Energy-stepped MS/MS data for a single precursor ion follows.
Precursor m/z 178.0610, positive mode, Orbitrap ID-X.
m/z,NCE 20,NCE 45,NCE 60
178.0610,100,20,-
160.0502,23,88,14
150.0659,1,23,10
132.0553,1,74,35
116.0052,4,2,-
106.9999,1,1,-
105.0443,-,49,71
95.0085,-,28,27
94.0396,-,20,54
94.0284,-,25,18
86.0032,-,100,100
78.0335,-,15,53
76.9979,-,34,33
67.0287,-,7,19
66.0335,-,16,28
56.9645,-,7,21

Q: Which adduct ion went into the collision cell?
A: [M+H]+
Q: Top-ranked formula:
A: C8H7N3O2
Q: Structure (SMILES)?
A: Cc1c(C(=O)O)cnc2ccnn12
Q: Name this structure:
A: 7-methylpyrazolo[1,5-a]pyrimidine-6-carboxylic acid
